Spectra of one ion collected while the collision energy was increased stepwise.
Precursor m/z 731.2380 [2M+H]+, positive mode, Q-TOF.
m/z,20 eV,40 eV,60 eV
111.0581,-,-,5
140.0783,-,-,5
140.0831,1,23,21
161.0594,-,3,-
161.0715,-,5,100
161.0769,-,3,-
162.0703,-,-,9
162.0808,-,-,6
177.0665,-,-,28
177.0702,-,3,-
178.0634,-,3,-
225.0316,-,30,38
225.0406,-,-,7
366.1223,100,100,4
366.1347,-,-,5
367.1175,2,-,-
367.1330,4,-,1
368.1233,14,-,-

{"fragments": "161.0715 C9H9N2O+, 140.0831 C6H10N3O+", "formula": "C15H19N5O4S", "smiles": "Cn1c(=O)n(C)c2cc(S(=O)(=O)N3CCN4C(=O)NCC4C3)ccc21"}
